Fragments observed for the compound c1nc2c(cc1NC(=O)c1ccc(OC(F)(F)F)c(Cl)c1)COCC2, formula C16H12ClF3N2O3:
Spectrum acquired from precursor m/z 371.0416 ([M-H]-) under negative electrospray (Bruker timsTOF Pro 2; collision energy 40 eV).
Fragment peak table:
371.0419 426 C16H11ClF3N2O3-
341.0315 352 C15H9ClF3N2O2-
194.9839 226 C7H3ClF3O-
175.0515 119 C9H7N2O2-
148.0409 23 C8H6NO2-
147.0562 25 C8H7N2O-
145.0411 250 C8H5N2O-
120.0456 46 C7H6NO-
84.9909 999 CF3O-
CCS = 182.5
